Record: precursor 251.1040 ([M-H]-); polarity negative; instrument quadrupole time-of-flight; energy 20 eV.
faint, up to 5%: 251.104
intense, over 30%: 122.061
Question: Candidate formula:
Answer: C12H16N2O4
Question: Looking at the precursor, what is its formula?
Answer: C12H15N2O4-
Question: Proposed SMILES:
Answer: n1oc2c(c1C(=O)NCCCC(=O)O)CCCC2
